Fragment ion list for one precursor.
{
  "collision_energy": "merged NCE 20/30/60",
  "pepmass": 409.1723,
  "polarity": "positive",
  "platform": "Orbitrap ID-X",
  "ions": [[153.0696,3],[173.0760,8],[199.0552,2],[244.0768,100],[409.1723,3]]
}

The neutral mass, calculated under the [M+H]+ assumption, is 409.1723 - 1.0073 = 408.1650 Da.
Formula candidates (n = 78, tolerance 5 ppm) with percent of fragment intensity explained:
C24H22F2N2O2 +0.2 ppm, 100%
C17H22F2N8S -1.5 ppm, 98%
C11H21F5N8O3 -1.6 ppm, 100%
C19H25F5N2S -2.1 ppm, 95%
C19H23ClF2N6 +2.3 ppm, 100%
Peak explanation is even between C24H22F2N2O2 and C11H21F5N8O3. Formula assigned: C24H22F2N2O2 (+0.2 ppm, RDBE 14).
Explaining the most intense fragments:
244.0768 C14H11FNO2+, loss of C10H12FN
173.0760 C12H10F+, loss of C12H13FN2O2
Structure: NC(=O)c1ccc(Oc2ccc(CN3CCCC3c3cccc(F)c3)cc2)c(F)c1 (C24H22F2N2O2).
